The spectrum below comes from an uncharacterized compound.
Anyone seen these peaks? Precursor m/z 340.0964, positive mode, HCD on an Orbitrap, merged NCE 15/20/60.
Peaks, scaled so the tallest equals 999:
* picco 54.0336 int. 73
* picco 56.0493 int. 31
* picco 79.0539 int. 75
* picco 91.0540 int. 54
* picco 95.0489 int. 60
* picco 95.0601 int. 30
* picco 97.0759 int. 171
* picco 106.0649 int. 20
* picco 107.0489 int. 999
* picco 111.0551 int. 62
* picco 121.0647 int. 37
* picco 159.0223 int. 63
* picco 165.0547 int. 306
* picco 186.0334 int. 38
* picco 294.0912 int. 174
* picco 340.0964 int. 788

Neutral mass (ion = [M+H]+): 340.0964 - 1.0073 = 339.0891 Da.
Mass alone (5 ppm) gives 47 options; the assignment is C14H17N3O5S, error +0.7 ppm, RDBE 8.
Breaking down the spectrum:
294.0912 C13H16N3O3S+, loss of formic acid (or H2O + CO) (CH2O2)
165.0547 C9H9O3+, loss of C5H9N3O2S
107.0489 C7H7O+, loss of C7H11N3O4S
97.0759 C5H9N2+, loss of C9H9NO5S
79.0539 C6H7+, loss of C8H11N3O5S
Annotated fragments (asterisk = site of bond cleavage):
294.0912 *COc1cccc(CNS(=O)(=O)c2c(C)cnn2C)c1
165.0547 *Cc1cccc(OCC(=O)O)c1
97.0759 *c1c(C)cnn1C
79.0539 *c1cccc(*)c1
Hence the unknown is Cc1cnn(C)c1S(=O)(=O)NCc1cccc(OCC(=O)O)c1, corresponding to C14H17N3O5S.
